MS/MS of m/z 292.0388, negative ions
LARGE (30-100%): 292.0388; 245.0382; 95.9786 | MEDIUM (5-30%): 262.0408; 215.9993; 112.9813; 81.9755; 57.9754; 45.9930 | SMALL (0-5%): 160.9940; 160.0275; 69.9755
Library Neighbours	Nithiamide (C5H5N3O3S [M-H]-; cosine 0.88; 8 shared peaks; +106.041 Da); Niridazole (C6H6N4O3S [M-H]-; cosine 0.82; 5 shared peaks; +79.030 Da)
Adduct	[M-H]-
Formula	C12H11N3O4S
Fragments	262.0408 C12H10N2O3S-; 245.0382 C12H9N2O2S-; 215.9993 C10H4N2O2S-; 112.9813 C3HN2OS-; 95.9786 C3N2S-
Neutral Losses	NO (nitric oxide) to 262.0408
Smiles	O=C(Nc1ncc([N+](=O)[O-])s1)c1ccc(OCC)cc1
Instrument	Orbitrap ID-X, MSn scans merged into one pseudo-MS2
Collision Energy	NCE 20/30/40/60 merged
